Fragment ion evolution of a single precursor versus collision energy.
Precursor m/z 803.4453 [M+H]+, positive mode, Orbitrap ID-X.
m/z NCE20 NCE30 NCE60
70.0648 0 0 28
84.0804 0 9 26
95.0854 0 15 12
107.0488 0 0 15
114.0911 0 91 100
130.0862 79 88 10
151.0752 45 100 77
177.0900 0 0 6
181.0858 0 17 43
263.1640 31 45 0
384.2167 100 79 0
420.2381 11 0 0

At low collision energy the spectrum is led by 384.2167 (C23H30NO4+); at high energy, 114.0911 (C6H12NO+) takes over.
- What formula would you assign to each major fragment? 420.2381 C23H34NO6+; 384.2167 C23H30NO4+; 263.1640 C16H23O3+; 181.0858 C10H13O3+; 151.0752 C9H11O2+; 130.0862 C6H12NO2+; 114.0911 C6H12NO+; 107.0488 C7H7O+
- Based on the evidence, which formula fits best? C46H62N2O10
- What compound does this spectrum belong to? SAFit2
- Annotation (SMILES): COc1ccc(CCC(OC(=O)C2CCCCN2C(=O)C(c2cc(OC)c(OC)c(OC)c2)C2CCCCC2)c2cccc(OCCN3CCOCC3)c2)cc1OC
